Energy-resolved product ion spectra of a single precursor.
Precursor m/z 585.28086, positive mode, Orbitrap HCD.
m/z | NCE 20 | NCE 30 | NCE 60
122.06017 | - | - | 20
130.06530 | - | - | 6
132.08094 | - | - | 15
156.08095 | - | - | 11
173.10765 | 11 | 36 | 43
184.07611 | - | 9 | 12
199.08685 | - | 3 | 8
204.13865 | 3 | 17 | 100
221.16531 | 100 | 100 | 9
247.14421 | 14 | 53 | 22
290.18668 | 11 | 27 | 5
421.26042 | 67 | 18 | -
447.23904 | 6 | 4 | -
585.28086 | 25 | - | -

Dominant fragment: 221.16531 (C13H21N2O+) at low energy, 204.13865 (C13H18NO+) at high energy.
ADDUCT: [M+H]+
FRAGMENTS: 421.26042 C25H33N4O2+, 290.18668 C16H24N3O2+, 247.14421 C14H19N2O2+, 221.16531 C13H21N2O+, 204.13865 C13H18NO+, 184.07611 C12H10NO+, 173.10765 C11H13N2+, 156.08095 C11H10N+
FORMULA: C32H36N6O5
SMILES: COc1ccc(C2(CNC(=O)C(C)(Cc3c[nH]c4ccccc34)NC(=O)Nc3ccc([N+](=O)[O-])cc3)CCCCC2)nc1
